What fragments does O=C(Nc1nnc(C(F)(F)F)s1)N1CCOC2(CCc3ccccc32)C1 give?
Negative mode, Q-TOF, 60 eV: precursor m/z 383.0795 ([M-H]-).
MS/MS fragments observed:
109.002	66%
115.055	14% (C9H7-)
124.052	23%
131.050	34% (C9H7O-)
158.098	100% (C11H12N-)
167.985	31% (C3HF3N3S-)
188.108	18% (C12H14NO-)
256.110	66%
